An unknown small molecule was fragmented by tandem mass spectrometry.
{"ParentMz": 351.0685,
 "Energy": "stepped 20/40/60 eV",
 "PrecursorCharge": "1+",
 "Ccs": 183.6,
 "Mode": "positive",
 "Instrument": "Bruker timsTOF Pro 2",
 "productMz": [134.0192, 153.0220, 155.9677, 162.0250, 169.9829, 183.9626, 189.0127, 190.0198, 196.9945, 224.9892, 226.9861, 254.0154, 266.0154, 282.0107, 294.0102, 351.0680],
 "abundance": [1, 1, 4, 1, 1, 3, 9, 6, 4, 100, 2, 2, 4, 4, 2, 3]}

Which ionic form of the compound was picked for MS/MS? [M+H]+
Give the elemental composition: C15H15ClN4O2S
Inferred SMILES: Cn1cc(C(=O)N2CC(=O)N(C3CC3)C2)c(-c2ccc(Cl)s2)n1
